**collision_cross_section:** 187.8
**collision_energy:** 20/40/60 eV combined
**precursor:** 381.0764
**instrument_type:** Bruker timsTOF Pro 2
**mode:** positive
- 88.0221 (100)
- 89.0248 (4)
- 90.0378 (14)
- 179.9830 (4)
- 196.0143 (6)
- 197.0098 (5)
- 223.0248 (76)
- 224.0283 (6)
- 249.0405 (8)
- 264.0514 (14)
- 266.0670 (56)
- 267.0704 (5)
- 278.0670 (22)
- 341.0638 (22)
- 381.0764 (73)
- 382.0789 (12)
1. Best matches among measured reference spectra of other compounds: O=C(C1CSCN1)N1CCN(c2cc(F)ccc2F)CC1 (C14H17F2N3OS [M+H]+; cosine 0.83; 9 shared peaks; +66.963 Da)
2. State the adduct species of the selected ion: [M+H]+
3. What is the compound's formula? C14H16ClF3N4OS
4. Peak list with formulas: 341.0638 C14H15ClFN4OS+; 278.0670 C11H12ClF3N3+; 266.0670 C10H12ClF3N3+; 223.0248 C8H7ClF3N2+; 88.0221 C3H6NS+
5. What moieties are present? amide; secondary amine; thioether; pyridine; piperazine; trifluoromethyl; aryl chloride
6. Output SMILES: O=C(C1CSCN1)N1CCN(c2ncc(C(F)(F)F)cc2Cl)CC1
